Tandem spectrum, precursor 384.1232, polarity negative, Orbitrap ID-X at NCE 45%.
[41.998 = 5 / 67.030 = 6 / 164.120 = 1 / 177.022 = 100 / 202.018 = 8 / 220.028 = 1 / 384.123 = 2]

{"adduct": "[M-H]-", "candidate_formulas": "C19H20ClN5O2 (-0.2 ppm), C15H25ClFNO7 (+0.3 ppm), C16H24Cl2F3N3 (+1.4 ppm); 56 CHNOPSFCl formulas within 5 ppm", "formula": "C19H20ClN5O2", "precursor_ion": "C19H19ClN5O2-", "smiles": "[nH]1ncc(C(=O)NC2CC(Cn3ccnc3)CC2O)c1-c1ccc(Cl)cc1"}
